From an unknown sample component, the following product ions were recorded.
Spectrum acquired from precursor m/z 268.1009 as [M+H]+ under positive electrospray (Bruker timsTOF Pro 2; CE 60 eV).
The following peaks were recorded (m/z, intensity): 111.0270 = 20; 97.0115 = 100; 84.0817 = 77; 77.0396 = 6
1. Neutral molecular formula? C13H17NO3S
2. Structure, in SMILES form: C1CCN(C(=O)CCc2ccsc2)C(C(=O)O)C1
